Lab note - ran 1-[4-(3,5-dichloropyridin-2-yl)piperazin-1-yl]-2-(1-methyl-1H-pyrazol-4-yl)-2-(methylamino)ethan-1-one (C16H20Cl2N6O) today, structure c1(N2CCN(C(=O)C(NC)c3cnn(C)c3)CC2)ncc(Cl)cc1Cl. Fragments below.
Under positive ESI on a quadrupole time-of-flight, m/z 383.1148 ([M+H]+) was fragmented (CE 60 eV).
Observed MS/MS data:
#mass, Int.
84.0687, 17
95.0609, 100
145.9562, 39
162.9826, 19
172.9672, 14
174.9827, 58
186.9827, 36
188.9982, 20
201.9937, 21
213.9937, 18
215.0142, 24
216.0097, 40
Collision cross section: 194.6
